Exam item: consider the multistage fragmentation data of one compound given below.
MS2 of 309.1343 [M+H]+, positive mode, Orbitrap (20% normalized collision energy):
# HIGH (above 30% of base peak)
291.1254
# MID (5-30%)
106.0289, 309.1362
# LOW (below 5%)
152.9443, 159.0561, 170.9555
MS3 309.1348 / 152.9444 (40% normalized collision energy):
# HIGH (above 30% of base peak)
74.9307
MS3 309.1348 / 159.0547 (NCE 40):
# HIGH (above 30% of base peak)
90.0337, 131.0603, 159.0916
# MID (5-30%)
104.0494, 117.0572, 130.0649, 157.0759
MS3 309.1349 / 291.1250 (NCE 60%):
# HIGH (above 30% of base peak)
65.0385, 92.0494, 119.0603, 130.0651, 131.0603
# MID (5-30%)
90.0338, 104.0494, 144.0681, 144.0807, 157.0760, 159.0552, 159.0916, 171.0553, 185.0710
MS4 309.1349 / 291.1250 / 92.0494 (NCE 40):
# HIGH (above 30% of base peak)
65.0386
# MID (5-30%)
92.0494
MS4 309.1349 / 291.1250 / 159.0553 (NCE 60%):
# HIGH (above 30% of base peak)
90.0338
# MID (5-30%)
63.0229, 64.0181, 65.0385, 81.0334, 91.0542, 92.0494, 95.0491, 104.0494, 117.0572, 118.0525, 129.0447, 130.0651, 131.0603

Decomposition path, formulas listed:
C17H17N4O2+, minus H2O gives C17H15N4O+
Formula: C17H16N4O2
Class: Organoheterocyclic compounds > Azoles > Pyrazoles
Name: nifenazone
Smiles: Cc1c(NC(=O)c2cccnc2)c(=O)n(-c2ccccc2)n1C
